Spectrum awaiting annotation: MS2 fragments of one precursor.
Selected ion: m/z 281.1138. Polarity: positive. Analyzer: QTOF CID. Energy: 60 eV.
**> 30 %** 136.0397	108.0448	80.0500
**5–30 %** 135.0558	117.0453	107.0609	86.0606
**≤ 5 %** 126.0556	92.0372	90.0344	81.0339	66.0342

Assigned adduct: [M+H]+. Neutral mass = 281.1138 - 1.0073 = 280.1065 Da.
Tolerance 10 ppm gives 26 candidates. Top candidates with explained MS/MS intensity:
C13H16N2O5 +2.1 ppm, 100%
C11H13FN6O2 -6.7 ppm, 100%
C12H17N4O2P -8.5 ppm, 100%
Result: C13H16N2O5 (+2.1 ppm, RDBE 7). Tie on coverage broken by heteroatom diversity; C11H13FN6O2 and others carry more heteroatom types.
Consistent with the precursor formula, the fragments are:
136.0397 C7H6NO2+, loss of C6H11NO3
135.0558 C7H7N2O+, loss of C6H10O4
117.0453 C7H5N2+, loss of C6H12O5
108.0448 C6H6NO+, loss of C7H11NO4
107.0609 C6H7N2+, loss of C7H10O5
86.0606 C4H8NO+, loss of C9H9NO4
80.0500 C5H6N+, loss of C8H11NO5
Putative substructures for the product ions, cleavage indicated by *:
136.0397 *C(=O)c1ccc(C)[nH]c1=O
108.0448 *c1ccc(C)[nH]c1=O
86.0606 *C1COCCN1*
Annotation: [nH]1c(C)ccc(C(=O)N2CCOCC2CC(=O)O)c1=O, C13H16N2O5
